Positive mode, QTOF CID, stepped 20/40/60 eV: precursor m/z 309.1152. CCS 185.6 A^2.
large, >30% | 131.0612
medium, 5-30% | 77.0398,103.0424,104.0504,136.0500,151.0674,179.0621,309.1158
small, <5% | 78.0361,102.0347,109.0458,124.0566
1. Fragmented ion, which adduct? [M+H]+
2. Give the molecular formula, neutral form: C17H13FN4O
3. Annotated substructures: aniline nitrogen, nitrile, benzene ring, aryl fluoride
4. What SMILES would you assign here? Cc1ccc(-c2noc(CNc3ccc(C#N)cc3)n2)cc1F
